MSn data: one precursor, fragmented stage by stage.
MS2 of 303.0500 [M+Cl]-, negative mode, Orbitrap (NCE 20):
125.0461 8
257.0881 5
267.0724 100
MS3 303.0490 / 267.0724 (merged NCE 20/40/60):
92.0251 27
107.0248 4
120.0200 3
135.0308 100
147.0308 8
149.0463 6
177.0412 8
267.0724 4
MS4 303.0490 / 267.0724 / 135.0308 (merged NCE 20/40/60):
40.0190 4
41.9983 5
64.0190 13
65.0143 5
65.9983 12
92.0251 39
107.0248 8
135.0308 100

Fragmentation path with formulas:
C10H12ClN4O5-, minus ClH gives C10H11N4O5-, minus C5H8O4 gives C5H3N4O-
{"formula": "C10H12N4O5", "class": "Nucleosides, nucleotides, and analogues / Pyrazolo3,4-dpyrimidine glycosides", "smiles": "OCC1OC(n2ncc3c(O)ncnc32)C(O)C1O", "name": "(2R,3S,4R,5R)-2-(hydroxymethyl)-5-(4-hydroxypyrazolo[3,4-d]pyrimidin-1-yl)oxolane-3,4-diol"}
